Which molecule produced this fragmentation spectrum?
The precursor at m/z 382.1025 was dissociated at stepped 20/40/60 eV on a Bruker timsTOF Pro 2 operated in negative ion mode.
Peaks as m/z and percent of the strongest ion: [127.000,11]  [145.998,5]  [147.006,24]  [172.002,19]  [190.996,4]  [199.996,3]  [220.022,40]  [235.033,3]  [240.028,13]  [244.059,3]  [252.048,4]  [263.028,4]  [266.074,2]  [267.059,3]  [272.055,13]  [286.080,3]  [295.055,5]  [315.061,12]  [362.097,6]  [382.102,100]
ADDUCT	[M-H]-
FORMULA	C17H16F3N3O4
SMILES	COC1CC(c2nc(C3CC3)no2)N(C(=O)c2cc(F)c(F)c(O)c2F)C1
NAME	3-[(2R,4S)-2-(3-cyclopropyl-1,2,4-oxadiazol-5-yl)-4-methoxypyrrolidine-1-carbonyl]-2,5,6-trifluorophenol
